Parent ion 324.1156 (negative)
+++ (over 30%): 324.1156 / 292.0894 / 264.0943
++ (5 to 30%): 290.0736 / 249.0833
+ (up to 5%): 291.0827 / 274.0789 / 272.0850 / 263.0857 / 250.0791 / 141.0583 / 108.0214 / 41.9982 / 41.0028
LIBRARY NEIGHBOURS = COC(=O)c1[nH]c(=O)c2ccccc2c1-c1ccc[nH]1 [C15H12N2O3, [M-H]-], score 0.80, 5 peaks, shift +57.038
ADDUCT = [M-H]-
FORMULA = C18H16FN3O2
NEUTRAL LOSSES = CH4O (methanol) to 292.0894
SMILES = n1c(C)ccc2c(Nc3cc(F)ccc3C)c(C(=O)OC)cnc12
INSTRUMENT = Orbitrap ID-X
COLLISION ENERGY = merged NCE 20/45/60
